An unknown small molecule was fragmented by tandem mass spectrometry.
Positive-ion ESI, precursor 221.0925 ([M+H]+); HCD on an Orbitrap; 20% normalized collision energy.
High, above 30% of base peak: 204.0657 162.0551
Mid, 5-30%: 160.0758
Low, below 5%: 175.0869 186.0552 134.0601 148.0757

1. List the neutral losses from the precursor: H3N (ammonia) to 204.0657; CH2O2 (formic acid (or H2O + CO)) to 175.0869
2. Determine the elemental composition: C11H12N2O3
3. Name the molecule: 5-hydroxy-L-tryptophan
4. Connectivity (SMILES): NC(Cc1c[nH]c2ccc(O)cc12)C(=O)O
5. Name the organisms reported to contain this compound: Homo sapiens
